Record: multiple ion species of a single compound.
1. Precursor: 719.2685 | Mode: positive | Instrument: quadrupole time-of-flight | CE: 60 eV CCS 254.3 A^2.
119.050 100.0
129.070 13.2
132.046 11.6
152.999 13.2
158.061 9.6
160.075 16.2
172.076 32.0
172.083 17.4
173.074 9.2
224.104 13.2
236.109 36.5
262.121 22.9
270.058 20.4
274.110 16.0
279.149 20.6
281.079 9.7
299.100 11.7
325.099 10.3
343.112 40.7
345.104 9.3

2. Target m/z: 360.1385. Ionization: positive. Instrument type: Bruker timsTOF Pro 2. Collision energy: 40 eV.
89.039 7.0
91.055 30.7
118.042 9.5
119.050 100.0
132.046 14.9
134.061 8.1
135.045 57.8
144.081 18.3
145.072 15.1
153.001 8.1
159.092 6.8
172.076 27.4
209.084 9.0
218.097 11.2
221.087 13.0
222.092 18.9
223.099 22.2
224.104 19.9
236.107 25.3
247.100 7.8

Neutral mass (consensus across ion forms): 359.1306 from 719.2685 as [2M+H]+, 359.1312 from 360.1385 as [M+H]+
What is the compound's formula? C18H21N3O3S
Annotate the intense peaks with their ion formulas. from the [2M+H]+ precursor, 270.058 C15H12NO2S+, 132.046 C8H6NO+, 119.050 C8H7O+
Structure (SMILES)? O=C(Nc1ccc(C)c(S(=O)(=O)NC2CC2)c1)c1cccc(CN)c1
Compound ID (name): 3-(aminomethyl)-N-[3-(cyclopropylsulfamoyl)-4-methylphenyl]benzamide
